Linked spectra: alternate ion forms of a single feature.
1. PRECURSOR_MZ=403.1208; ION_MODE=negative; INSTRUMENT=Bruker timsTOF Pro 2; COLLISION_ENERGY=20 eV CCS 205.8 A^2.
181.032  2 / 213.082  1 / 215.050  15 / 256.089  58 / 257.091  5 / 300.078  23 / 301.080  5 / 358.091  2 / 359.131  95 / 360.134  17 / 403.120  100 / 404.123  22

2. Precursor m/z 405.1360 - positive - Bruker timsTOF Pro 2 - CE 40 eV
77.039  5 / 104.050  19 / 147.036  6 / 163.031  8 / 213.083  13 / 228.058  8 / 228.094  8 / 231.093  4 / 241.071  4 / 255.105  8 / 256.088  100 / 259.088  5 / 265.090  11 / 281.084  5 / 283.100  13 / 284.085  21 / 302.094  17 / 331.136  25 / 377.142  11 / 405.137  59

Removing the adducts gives 404.1281 from 403.1208 as [M-H]-; 404.1287 from 405.1360 as [M+H]+.
{"formula": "C22H17FN4O3", "fragments": "from the [M+H]+ precursor, 377.142 C21H18FN4O2+, 331.136 C20H16FN4+, 283.100 C15H12FN4O+, 265.090 C15H10FN4+, 255.105 C14H12FN4+", "smiles": "C1(C(=O)O)CCC(c2nc3cc(F)ccc3c3nc(=O)c(-c4ccccc4)nn23)C1"}
